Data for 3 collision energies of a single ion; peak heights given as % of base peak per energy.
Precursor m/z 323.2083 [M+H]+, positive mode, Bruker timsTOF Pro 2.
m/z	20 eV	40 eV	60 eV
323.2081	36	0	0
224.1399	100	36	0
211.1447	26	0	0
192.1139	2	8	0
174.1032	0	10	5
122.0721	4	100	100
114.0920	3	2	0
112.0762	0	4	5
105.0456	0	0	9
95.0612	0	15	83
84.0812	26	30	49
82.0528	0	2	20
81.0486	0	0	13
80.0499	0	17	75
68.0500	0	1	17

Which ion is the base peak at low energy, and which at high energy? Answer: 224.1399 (C11H18N3O2+) and 122.0721 (C6H8N3+), respectively.
- Propose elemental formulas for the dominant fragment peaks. 224.1399 C11H18N3O2+; 211.1447 C11H19N2O2+; 122.0721 C6H8N3+; 95.0612 C5H7N2+; 84.0812 C5H10N+; 82.0528 C4H6N2+; 80.0499 C5H6N+; 68.0500 C4H6N+
- Which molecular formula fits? C16H26N4O3
- Identify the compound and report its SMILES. CCCc1nc(CN2CC(OC)CC2C(=O)N2CCCC2)no1
